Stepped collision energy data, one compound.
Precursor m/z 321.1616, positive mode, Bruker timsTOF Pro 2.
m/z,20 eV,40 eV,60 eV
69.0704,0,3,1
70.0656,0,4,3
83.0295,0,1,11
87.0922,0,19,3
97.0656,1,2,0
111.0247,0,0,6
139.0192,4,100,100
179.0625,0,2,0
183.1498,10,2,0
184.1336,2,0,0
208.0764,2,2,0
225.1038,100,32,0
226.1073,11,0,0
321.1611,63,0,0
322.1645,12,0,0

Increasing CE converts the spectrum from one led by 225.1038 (C11H14FN2O2+) to one led by 139.0192 (C7H4FO2+).
What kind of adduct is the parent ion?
[M+H]+
Determine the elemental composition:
C17H21FN2O3
Inferred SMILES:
C1CC(NC(=O)c2ccc(O)cc2F)CN1C(=O)C1CCCC1
